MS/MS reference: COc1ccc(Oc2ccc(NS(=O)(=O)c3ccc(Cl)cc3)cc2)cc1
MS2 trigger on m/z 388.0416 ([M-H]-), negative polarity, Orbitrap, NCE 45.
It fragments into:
mz_values = [96.008, 122.024, 174.962, 198.055, 214.086, 217.029, 264.996, 280.991, 309.055, 316.019, 317.027, 324.078, 344.014, 345.022, 373.017, 388.041]
intensity_values = [31, 339, 539, 21, 31, 81, 533, 99, 38, 160, 47, 20, 87, 65, 999, 249]
